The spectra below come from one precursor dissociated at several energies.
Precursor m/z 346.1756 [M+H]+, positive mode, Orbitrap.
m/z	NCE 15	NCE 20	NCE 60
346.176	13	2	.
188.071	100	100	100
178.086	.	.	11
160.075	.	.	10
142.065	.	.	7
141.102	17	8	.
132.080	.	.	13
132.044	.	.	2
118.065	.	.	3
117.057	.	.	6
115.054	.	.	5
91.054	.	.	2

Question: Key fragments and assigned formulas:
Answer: 188.071 C11H10NO2+; 178.086 C10H12NO2+; 160.075 C10H10NO+; 141.102 C7H13N2O+; 132.080 C9H10N+
Question: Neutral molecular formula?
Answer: C18H23N3O4
Question: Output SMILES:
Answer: O=C(C)NCC1CN(C(=O)c2ccc3c(c2)CCC(=O)N3C)CCO1
